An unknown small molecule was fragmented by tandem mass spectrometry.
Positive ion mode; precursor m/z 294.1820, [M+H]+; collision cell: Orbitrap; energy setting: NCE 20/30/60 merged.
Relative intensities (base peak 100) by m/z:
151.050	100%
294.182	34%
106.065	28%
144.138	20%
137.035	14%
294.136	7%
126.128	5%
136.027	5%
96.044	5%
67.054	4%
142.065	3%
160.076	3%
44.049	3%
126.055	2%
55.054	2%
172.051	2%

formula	C15H23N3O3
smiles	C(=O)(Nc1ccnc(OC)c1)N1CCC(O)CC(C)(C)C1
